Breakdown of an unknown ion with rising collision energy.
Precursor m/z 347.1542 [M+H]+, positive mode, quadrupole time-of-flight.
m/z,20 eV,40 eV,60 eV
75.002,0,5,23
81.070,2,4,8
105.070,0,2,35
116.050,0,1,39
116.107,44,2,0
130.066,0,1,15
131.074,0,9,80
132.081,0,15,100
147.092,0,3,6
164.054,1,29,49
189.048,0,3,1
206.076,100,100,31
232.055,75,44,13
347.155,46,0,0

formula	C17H22N4O2S
smiles	Cc1cc(C)cc(-c2nnc(NC(=O)NCC3CCC(O)C3)s2)c1
